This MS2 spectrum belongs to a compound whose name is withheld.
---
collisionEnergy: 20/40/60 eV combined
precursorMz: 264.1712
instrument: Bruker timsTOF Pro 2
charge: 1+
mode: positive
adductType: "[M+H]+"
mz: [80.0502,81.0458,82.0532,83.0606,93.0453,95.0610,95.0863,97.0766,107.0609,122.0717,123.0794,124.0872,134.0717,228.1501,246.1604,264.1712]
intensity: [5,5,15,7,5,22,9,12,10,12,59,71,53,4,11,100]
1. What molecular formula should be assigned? C14H21N3O2
2. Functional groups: amide; alcohol; pyrimidine
3. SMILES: Cc1nccc(CNC(=O)C(O)C2CCCCC2)n1
